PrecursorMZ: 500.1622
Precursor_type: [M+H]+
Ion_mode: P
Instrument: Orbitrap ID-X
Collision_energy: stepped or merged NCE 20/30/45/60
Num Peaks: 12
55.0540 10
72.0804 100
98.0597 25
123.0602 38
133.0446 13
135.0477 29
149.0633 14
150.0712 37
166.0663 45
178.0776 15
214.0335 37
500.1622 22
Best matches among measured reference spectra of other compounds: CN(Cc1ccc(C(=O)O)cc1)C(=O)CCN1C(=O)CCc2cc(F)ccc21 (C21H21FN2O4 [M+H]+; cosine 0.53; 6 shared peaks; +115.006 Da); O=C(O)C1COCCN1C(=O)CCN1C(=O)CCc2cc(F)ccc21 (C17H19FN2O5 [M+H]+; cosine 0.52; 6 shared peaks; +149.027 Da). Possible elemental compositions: C23H25F4N3O3S (-0.7 ppm), C16H31F2NO12S (+2.8 ppm), C17H30N3O12P (-3.6 ppm); 187 CHNOPSFCl formulas within 5 ppm. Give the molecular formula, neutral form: C23H25F4N3O3S. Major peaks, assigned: 214.0335 C9H9FNO2S+; 150.0712 C9H9FN+; 123.0602 C8H8F+; 98.0597 C5H8NO+; 72.0804 C4H10N+. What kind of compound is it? Carboxylic acids and derivatives / Amino acids, peptides, and analogues. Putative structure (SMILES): O=C(C(Cc1cccc(C(F)(F)F)c1)NS(=O)(=O)c1cc(F)c2c(c1)CCNC2)N1CCCC1. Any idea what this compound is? PFI-2.
